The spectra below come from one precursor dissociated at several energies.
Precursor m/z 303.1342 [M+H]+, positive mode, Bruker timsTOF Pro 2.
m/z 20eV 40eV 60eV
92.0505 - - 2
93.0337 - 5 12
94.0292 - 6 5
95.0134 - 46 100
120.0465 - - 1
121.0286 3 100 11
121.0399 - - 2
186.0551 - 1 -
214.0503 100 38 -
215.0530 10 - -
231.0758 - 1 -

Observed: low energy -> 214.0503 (C12H8NO3+) base peak; high energy -> 95.0134 (C5H3O2+) base peak.
Note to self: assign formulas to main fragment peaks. 214.0503 C12H8NO3+; 95.0134 C5H3O2+
Which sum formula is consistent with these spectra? C16H18N2O4
Please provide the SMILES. CCC(CO)NC(=O)c1ccc(NC(=O)c2ccco2)cc1
